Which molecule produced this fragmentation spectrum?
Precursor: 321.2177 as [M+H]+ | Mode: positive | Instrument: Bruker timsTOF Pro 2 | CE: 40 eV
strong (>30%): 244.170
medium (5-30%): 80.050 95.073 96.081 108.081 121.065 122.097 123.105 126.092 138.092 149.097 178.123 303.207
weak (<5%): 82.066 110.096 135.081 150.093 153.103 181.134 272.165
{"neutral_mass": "320.2100", "precursor_ion": "C18H29N2O3+", "fragments": "244.170 C16H22NO+, 123.105 C8H13N+, 122.097 C8H12N+, 96.081 C6H10N+, 95.073 C6H9N+", "formula": "C18H28N2O3", "rdbe": "6", "groups": "amide, alcohol, tertiary amine, benzene ring, piperidine", "name": "2-{1-[2-(3-ethylphenoxy)ethyl]-3-hydroxypiperidin-3-yl}-N-methylacetamide", "smiles": "CCc1cccc(OCCN2CCCC(O)(CC(=O)NC)C2)c1"}
